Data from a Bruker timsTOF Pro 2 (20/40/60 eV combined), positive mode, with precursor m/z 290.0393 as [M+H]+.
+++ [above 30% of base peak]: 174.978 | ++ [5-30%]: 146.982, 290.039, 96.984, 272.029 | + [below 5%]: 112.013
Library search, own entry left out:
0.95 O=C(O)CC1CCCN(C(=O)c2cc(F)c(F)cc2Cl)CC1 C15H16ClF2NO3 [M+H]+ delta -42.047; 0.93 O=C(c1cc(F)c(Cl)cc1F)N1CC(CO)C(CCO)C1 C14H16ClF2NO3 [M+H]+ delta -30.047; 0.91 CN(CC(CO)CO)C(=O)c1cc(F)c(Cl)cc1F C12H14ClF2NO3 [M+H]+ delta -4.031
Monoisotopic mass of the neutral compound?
289.0317
State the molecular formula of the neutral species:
C12H10ClF2NO3
Determine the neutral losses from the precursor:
H2O (water) to 272.029
Candidate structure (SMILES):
C(=O)(O)C1CCN(C(=O)c2cc(F)c(F)cc2Cl)C1
